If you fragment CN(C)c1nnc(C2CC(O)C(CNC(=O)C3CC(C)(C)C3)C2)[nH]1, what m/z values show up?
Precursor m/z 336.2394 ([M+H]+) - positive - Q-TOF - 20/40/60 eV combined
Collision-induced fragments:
83.086:0.04
125.083:0.02
161.083:0.02
163.100:0.13
175.099:0.11
176.106:0.09
179.130:0.09
189.114:0.02
191.130:0.88
208.156:0.17
318.229:1.00
336.240:0.49
